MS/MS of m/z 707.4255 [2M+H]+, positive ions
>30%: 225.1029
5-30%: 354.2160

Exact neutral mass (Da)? 353.2103
What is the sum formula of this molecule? C21H27N3O2
Annotated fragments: 354.2160 C21H28N3O2+; 225.1029 C14H13N2O+
Substructures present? methoxy; urea; benzene ring; pyridine; piperidine
Annotation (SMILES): COC1CCN(C(=O)NC(C)c2ccc(-c3ccncc3)cc2)C(C)C1
Instrument: Bruker timsTOF Pro 2
Collision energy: 60 eV
Collision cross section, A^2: 285.9
